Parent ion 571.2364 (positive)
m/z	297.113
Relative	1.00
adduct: [2M+Na]+
formula: C14H15FN4O
fragments: 297.113 C14H15FN4NaO+
instrument: Bruker timsTOF Pro 2
collision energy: 40 eV
ccs: 241.0
